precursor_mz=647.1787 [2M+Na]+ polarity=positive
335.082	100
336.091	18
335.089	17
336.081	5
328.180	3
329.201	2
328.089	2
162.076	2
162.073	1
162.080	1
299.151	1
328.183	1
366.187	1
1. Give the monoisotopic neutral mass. 312.0944
2. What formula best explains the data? C14H17FN2O3S
3. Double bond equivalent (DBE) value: 7
4. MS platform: Bruker timsTOF Pro 2
5. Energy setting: 40 eV
6. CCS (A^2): 247.3
